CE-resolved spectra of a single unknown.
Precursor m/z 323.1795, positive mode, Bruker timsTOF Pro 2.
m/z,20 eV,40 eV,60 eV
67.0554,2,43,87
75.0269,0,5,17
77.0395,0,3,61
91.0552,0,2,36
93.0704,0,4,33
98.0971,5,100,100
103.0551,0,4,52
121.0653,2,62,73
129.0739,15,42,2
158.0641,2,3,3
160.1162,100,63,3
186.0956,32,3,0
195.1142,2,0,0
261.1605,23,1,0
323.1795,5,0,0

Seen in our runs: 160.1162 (C8H18NS+) tops the low-energy scan, 98.0971 (C6H12N+) tops the high-energy scan.
What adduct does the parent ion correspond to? [M+H]+. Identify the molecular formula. C17H26N2O2S. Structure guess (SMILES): CCSC1CCC(N(C)C(=O)NCCc2ccc(O)cc2)C1.
